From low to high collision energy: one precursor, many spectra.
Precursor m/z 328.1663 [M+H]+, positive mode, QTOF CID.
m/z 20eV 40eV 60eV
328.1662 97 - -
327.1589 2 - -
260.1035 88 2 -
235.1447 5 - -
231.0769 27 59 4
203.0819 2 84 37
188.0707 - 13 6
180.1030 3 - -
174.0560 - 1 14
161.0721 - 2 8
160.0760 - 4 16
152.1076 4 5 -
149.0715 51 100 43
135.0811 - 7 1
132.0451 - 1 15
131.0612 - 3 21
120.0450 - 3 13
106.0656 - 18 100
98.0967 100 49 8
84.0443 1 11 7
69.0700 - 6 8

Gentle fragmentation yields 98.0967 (C6H12N+) as the main ion, while stronger fragmentation makes 106.0656 (C7H8N+) the main ion.
Proposed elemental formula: C18H21N3O3
Putative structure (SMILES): c12ccc(NC(=O)C3CC(=O)N(C4CCCC4)C3)cc1C(=O)NC2
Name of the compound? 1-cyclopentyl-5-oxo-N-(3-oxo-2,3-dihydro-1H-isoindol-5-yl)pyrrolidine-3-carboxamide
